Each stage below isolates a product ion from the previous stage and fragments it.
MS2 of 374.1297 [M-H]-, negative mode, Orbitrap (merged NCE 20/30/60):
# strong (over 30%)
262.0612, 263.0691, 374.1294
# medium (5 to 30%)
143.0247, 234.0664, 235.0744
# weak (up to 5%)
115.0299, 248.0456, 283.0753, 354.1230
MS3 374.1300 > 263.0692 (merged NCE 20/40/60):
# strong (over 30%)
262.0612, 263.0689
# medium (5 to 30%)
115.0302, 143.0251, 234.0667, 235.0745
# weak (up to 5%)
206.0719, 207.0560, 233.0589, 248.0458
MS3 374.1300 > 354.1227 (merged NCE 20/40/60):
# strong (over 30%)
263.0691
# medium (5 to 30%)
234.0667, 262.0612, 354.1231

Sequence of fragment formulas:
C22H17FN3O2- -(C7H8F)-> C15H9N3O2-
C22H17FN3O2- -(FH)-> C22H16N3O2-
- Formula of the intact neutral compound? C22H18FN3O2
- What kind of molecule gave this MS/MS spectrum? Organoheterocyclic compounds > Diazanaphthalenes > Benzodiazines
- Elucidated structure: Cc1cc(F)c(Nc2ncnc3cc(OCc4ccccc4)ccc23)cc1O
